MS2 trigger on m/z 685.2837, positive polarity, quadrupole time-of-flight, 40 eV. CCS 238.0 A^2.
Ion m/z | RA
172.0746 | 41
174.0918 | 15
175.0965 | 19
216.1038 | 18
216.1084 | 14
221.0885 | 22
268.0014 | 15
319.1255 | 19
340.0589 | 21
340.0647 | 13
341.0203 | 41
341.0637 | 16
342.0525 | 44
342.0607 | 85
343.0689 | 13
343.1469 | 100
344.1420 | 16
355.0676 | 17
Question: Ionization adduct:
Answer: [2M+H]+
Question: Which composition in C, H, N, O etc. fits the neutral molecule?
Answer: C19H19FN2O3
Question: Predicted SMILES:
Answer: CC(=O)N1CC(CCC(=O)Nc2cccc(O)c2F)c2ccccc21
